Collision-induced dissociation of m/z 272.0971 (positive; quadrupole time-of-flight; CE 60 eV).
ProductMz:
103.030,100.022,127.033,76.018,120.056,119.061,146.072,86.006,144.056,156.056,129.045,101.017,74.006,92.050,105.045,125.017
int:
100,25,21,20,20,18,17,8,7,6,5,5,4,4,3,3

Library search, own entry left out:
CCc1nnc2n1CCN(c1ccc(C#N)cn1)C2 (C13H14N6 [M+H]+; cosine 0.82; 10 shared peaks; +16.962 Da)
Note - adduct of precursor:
[M+H]+
So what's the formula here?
C13H13N5S
Assign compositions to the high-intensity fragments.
127.033 C5H7N2S+, 120.056 C6H6N3+, 119.061 C7H7N2+, 103.030 C6H3N2+, 76.018 C5H2N+
Can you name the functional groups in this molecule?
nitrile; pyridine; piperazine; thiazole
What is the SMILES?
N#Cc1ccc(N2CCN(c3nccs3)CC2)nc1
